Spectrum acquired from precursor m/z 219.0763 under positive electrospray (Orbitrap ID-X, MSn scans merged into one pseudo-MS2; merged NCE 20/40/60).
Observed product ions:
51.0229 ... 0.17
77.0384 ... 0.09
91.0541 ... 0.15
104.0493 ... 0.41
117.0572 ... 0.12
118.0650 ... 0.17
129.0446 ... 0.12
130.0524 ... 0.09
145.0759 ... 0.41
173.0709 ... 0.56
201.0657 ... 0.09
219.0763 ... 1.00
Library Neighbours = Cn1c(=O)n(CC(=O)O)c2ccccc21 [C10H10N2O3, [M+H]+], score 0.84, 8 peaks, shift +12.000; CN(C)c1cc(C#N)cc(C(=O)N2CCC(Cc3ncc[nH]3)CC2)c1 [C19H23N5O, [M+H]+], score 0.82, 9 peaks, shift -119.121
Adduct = [M+H]+
Formula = C11H10N2O3
Precursor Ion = C11H11N2O3+
Groups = carboxylic acid; pyridine
Smiles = Cc1ccc2c(=O)c(C(=O)O)cn(C)c2n1
Name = 1,7-dimethyl-4-oxo-1,4-dihydro-1,8-naphthyridine-3-carboxylic acid
